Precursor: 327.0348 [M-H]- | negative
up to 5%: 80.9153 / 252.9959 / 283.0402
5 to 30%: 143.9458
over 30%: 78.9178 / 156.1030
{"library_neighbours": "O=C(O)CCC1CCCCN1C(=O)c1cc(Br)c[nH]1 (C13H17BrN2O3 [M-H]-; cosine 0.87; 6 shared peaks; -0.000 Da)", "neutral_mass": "328.0423", "formula": "C13H17BrN2O3", "fragments": "156.1030 C8H14NO2-; 143.9458 C4H3BrN-; 78.9178 Br-", "name": "3-[1-(4-bromo-1H-pyrrole-2-carbonyl)piperidin-3-yl]propanoic acid", "smiles": "c1(Br)c[nH]c(C(=O)N2CCCC(CCC(=O)O)C2)c1", "instrument": "Bruker timsTOF Pro 2", "collision_energy": "60 eV", "ccs": "233.7"}
